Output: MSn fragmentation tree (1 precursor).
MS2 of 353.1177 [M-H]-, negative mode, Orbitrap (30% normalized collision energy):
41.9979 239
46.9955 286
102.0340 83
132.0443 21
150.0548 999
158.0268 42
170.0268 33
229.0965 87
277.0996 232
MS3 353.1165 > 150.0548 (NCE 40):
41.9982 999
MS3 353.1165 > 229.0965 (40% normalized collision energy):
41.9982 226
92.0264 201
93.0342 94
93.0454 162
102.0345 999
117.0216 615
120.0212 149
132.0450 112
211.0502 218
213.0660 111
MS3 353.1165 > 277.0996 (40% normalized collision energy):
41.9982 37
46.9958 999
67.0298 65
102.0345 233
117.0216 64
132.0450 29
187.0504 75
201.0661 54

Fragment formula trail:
C16H21N2O5S- -(C3H8O3S)-> C13H13N2O2-
FORMULA: C16H22N2O5S
SMILES: COC(=O)C(CCSC)NC(=O)CNC(=O)c1ccc(OC)cc1
